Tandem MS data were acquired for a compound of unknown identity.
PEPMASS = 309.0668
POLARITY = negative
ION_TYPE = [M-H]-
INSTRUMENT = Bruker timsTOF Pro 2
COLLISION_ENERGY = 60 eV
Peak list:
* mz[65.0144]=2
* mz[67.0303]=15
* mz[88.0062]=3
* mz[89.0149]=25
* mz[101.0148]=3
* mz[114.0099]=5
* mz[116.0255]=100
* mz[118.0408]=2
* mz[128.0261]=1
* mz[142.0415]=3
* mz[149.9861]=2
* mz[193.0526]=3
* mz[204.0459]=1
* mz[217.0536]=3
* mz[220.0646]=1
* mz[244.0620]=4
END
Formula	C15H11ClN6
Smiles	n1cccn1-c1ccc(CNc2ncc(C#N)cc2Cl)cn1
